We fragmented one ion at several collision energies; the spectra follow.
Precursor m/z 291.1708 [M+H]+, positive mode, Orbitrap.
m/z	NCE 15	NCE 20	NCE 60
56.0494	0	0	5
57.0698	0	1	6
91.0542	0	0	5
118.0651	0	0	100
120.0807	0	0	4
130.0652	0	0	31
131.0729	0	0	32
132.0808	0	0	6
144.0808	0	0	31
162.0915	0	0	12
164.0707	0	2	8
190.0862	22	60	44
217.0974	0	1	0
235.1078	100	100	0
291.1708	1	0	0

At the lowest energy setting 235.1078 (C12H15N2O3+) is the base peak; at the highest, 118.0651 (C8H8N+) is.
1. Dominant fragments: 235.1078 C12H15N2O3+; 190.0862 C11H12NO2+; 162.0915 C10H12NO+; 144.0808 C10H10N+; 131.0729 C9H9N+; 130.0652 C9H8N+; 118.0651 C8H8N+
2. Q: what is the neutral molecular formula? C16H22N2O3
3. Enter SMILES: CC(C)(C)OC(=O)CN1C(=O)C(N)CCc2ccccc21
